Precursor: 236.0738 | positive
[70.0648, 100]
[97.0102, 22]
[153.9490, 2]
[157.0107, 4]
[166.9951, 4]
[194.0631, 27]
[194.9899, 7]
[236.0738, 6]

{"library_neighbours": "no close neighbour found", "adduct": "[M+H-H2O]+", "neutral_mass": "253.0773", "formula": "C12H15NO3S", "fragments": "194.0631 C10H12NOS+; 97.0102 C5H5S+; 70.0648 C4H8N+", "groups": "carboxylic acid, amide, pyrrolidine, thiophene", "smiles": "O=C(O)CC1CCCN1C(=O)Cc1ccsc1", "instrument": "Orbitrap ID-X", "collision_energy": "stepped or merged NCE 20/30/60"}
